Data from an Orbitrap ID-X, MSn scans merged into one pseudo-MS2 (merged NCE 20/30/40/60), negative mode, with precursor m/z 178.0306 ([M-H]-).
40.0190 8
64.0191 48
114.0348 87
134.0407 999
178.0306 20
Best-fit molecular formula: C9H6FNO2
Which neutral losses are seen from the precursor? CO2 (carbon dioxide) to 134.0407
In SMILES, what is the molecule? O=C(O)c1cc2ccc(F)cc2[nH]1
What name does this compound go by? 6-Fluoroindole-2-carboxylic acid
